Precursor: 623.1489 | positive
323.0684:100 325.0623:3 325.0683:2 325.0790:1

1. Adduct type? [2M+Na]+
2. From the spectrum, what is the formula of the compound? C13H12N6OS
3. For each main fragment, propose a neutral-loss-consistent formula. 323.0684 C13H12N6NaOS+
4. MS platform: Bruker timsTOF Pro 2
5. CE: 20 eV
6. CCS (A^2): 229.8
